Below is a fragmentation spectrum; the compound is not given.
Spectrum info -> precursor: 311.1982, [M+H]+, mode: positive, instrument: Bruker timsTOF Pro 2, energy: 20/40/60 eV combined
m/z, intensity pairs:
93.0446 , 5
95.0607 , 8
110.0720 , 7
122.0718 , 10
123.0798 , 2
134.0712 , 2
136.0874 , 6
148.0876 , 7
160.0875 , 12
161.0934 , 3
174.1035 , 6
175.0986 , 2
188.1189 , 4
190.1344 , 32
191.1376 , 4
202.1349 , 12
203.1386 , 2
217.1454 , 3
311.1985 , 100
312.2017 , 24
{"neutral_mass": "310.1906", "formula": "C17H22N6", "rdbe": "10", "smiles": "Cc1nccnc1N1CC(c2nc(C3CC3)n[nH]2)C(C2CC2)C1"}
